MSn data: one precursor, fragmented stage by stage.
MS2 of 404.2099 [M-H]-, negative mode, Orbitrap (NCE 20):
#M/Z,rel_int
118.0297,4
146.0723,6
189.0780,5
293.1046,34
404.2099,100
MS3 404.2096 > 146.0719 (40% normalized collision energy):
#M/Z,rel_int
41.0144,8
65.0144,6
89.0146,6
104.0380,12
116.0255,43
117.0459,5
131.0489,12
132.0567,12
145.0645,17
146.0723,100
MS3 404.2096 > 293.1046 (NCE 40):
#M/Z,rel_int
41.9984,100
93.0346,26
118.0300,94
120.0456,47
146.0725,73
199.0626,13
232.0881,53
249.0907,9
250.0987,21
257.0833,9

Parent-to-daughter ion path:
C23H26N5O2- -(C15H18N2O2)-> C8H8N3-
C23H26N5O2- -(C7H13N)-> C16H13N4O2-
1. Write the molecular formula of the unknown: C23H27N5O2
2. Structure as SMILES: Cc1cc(C(=O)NC2CC3(CCN(C)CC3)Oc3ccccc32)c2c(C)[nH]nc2n1
